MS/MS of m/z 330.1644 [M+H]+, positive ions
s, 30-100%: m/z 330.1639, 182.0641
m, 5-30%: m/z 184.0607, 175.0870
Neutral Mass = 329.1562
Candidate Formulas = C18H23N3OS (+2.9 ppm), C12H26Cl2FN5 (+6.7 ppm), C12H23ClF3N5 (-6.9 ppm), C19H24NO2P (+8.1 ppm), C17H22F3NO2 (-9.5 ppm); 40 CHNOPSFCl formulas within 10 ppm
Formula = C18H23N3OS
Smiles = Cc1nc(C(C)(C)C)sc1C(=O)N(Cc1ccccn1)C1CC1
Instrument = Bruker timsTOF Pro 2
Collision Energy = 20 eV
Ccs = 183.2
